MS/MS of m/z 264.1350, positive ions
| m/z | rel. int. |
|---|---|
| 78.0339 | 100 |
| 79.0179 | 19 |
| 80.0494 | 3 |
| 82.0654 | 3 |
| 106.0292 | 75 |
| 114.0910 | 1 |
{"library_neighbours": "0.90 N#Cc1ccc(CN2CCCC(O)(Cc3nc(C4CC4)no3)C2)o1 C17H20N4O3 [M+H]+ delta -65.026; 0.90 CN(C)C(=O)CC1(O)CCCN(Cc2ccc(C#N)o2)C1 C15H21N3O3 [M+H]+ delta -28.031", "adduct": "[M+H]+", "neutral_mass": "263.1270", "formula": "C13H17N3O3", "groups": "amide, methoxy, tertiary amine, nitrile, pyrrolidine, furan", "name": "1-[(5-cyanofuran-2-yl)methyl]-2-(methoxymethyl)pyrrolidine-2-carboxamide", "smiles": "COCC1(C(N)=O)CCCN1Cc1ccc(C#N)o1", "instrument": "Bruker timsTOF Pro 2", "collision_energy": "60 eV", "ccs": "161.0"}
